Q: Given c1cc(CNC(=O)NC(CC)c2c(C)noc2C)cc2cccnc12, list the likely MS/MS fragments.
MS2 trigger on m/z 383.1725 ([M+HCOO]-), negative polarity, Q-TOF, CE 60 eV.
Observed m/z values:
{96.047, 12} [C5H6NO-], {128.051, 32} [C9H6N-], {130.067, 13} [C9H8N-], {157.078, 100} [C10H9N2-]
{182.071, 14} [C11H8N3-], {183.056, 17} [C11H7N2O-]
